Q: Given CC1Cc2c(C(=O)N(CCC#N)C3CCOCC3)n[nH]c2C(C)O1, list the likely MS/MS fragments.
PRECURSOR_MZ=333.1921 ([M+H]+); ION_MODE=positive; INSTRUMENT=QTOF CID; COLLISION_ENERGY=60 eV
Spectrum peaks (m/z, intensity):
- LARGE [>30%]: 135.0561 [C7H7N2O+]
- MEDIUM [5-30%]: 77.0398 80.0506 [C5H6N+] 179.0825 [C9H11N2O2+]
- SMALL [<5%]: 67.0193
